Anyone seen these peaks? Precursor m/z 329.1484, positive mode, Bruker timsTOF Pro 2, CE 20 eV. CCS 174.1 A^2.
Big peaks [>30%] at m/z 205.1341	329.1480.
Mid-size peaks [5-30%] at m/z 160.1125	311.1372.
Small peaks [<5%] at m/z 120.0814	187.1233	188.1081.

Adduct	[M+H]+
Candidate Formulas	C13H20F4N2O3 (+0.4 ppm), C16H19F3N2O2 (+3.8 ppm), C11H20N8O2S (-5.7 ppm); 49 CHNOPSFCl formulas within 10 ppm
Formula	C16H19F3N2O2
Rdbe	7
Smiles	Cc1ccc(N2CCCC(NC(=O)CCC(F)(F)F)C2=O)cc1
